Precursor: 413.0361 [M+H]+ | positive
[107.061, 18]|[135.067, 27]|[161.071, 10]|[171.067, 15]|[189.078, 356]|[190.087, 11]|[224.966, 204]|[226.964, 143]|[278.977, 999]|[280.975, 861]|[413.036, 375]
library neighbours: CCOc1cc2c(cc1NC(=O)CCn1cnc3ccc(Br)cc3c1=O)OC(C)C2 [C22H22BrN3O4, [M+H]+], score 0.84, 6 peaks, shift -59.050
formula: C17H13BrN6O2
fragments: 278.977 C11H8BrN2O2+, 224.966 C8H6BrN2O+, 189.078 C9H9N4O+
smiles: O=C(CCn1cnc2ccc(Br)cc2c1=O)Nc1ccc2[nH]nnc2c1
instrument: Bruker timsTOF Pro 2
collision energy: 20 eV
ccs: 194.9
